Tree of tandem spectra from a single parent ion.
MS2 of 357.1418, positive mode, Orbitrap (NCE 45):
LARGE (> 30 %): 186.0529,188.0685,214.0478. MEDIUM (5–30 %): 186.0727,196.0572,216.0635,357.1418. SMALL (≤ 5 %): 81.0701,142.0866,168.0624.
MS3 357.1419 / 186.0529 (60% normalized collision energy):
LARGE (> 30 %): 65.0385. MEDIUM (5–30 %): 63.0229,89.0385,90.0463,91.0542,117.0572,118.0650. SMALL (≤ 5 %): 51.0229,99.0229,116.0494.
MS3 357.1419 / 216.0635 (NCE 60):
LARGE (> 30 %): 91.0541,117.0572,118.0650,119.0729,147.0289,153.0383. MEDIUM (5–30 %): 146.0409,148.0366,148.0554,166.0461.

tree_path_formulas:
C17H20F3N2O3+, minus C8H13NO3 gives C9H7F3N+
C17H20F3N2O3+, minus C7H11NO2 gives C10H9F3NO+
Q: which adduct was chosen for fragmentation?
[M+H]+
Empirical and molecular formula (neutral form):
C17H19F3N2O3
Elucidated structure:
O=C(O)CC1CCCN(C(=O)c2cc(C3CC3)nc(C(F)(F)F)c2)C1
Q: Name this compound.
2-{1-[2-cyclopropyl-6-(trifluoromethyl)pyridine-4-carbonyl]piperidin-3-yl}acetic acid
